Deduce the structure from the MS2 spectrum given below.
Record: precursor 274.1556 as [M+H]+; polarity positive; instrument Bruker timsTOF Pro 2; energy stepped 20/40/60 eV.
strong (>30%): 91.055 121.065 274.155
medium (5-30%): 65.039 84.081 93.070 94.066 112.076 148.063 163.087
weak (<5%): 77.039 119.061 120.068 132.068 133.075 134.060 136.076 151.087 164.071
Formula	C15H19N3O2
Smiles	c1(C2CCNCC2)nc(Cc2ccccc2OC)no1
Name	4-{3-[(2-methoxyphenyl)methyl]-1,2,4-oxadiazol-5-yl}piperidine
